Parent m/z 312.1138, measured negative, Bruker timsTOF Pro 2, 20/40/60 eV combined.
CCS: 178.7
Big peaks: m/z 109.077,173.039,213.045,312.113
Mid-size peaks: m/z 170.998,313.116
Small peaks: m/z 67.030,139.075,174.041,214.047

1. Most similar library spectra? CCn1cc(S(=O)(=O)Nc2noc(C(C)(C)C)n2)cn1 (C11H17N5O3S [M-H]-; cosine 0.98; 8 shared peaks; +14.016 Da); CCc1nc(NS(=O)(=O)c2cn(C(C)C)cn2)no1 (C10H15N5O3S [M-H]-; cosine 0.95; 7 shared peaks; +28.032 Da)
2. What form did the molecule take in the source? [M-H]-
3. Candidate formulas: C12H19N5O3S (+0.7 ppm), C12H17ClFN7 (-2.3 ppm), C9H20FN5O4S (-3.0 ppm), C19H20ClNO (-7.2 ppm); 36 CHNOPSFCl formulas within 10 ppm
4. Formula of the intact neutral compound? C12H19N5O3S
5. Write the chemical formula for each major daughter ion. 173.039 C6H9N2O2S-, 109.077 C6H9N2-
6. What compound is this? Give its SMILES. CC(C)n1cc(S(=O)(=O)Nc2noc(C(C)(C)C)n2)cn1
7. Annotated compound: N-(5-tert-butyl-1,2,4-oxadiazol-3-yl)-1-(propan-2-yl)-1H-pyrazole-4-sulfonamide
